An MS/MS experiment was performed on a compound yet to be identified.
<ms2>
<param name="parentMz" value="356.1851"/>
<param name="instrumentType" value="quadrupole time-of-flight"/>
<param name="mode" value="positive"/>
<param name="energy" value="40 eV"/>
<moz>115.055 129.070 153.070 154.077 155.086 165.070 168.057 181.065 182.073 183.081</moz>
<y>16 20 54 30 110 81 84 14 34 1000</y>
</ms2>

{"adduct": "[M+H]+", "fragments": "183.081 C13H11O+, 182.073 C13H10O+, 168.057 C12H8O+, 165.070 C13H9+, 155.086 C12H11+, 153.070 C12H9+", "formula": "C21H25NO4", "smiles": "C(=O)(O)C(CNCc1cccc(Oc2ccccc2)c1)C1CCOCC1"}
